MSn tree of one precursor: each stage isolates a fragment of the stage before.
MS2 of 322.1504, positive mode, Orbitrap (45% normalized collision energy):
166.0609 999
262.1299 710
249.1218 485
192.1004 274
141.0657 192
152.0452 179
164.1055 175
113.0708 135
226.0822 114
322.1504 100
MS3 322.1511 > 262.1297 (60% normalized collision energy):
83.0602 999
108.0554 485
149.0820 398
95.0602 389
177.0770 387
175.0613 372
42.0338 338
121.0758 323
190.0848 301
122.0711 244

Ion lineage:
C14H20N5O4+ -(C2H4O2)-> C12H16N5O2+
{"adduct": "[M+H]+", "formula": "C14H19N5O4", "smiles": "COC(=O)Cn1c(N2CCCC2)nc2c1c(=O)n(C)c(=O)n2C"}
